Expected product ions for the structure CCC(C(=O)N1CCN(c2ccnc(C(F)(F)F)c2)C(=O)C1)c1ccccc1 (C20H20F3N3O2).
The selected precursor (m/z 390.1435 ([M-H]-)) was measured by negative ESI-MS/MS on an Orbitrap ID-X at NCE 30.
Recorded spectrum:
41.998 19 CNO-
117.070 6 C9H9-
158.096 13 C11H12N-
161.032 86 C6H4F3N2-
172.112 69 C12H14N-
187.048 100 C8H6F3N2-
201.079 11 C12H11NO2-
202.086 64 C12H12NO2-
216.102 23 C13H14NO2-
244.069 32
346.152 10 C19H19F3N3-
390.142 28 C20H19F3N3O2-
